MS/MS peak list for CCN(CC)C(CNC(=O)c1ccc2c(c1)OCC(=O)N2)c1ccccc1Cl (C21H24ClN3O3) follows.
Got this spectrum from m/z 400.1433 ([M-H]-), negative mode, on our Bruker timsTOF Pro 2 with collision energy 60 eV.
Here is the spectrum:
119.037 8
147.033 100
161.047 4
173.037 2
175.052 51
203.046 37
Ion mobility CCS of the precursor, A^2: 206.0
